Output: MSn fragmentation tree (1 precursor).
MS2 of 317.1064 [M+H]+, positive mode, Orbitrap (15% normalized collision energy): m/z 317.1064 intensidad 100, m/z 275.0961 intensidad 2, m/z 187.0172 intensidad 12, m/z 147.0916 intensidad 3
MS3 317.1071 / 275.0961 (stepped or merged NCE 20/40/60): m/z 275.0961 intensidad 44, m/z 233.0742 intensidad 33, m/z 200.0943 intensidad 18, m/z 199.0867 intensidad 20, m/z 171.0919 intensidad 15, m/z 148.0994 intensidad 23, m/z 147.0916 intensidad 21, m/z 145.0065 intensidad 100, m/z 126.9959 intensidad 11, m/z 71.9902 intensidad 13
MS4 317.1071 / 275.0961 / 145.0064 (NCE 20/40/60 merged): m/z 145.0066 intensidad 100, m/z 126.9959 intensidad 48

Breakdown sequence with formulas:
C15H17N4O2S+, minus C2H2O gives C13H15N4OS+
Q: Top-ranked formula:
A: C15H16N4O2S
Q: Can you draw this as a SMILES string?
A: CC(=O)Nc1nc(C(=O)Nc2ccc3c(c2)N(C)CC3)cs1
